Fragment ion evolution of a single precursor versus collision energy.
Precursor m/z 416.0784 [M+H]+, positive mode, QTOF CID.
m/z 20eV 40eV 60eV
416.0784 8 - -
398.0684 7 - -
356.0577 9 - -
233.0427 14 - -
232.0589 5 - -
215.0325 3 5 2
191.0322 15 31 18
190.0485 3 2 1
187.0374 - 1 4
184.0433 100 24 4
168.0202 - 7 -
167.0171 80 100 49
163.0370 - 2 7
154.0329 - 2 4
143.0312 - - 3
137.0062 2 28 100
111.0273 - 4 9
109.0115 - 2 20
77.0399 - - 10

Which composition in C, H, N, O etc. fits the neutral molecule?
C18H16F3NO5S
Substance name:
3-({4H,6H,7H-thieno[3,2-c]pyran-2-yl}formamido)-3-[4-(trifluoromethoxy)phenyl]propanoic acid
SMILES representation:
O=C(O)CC(NC(=O)c1cc2c(s1)CCOC2)c1ccc(OC(F)(F)F)cc1
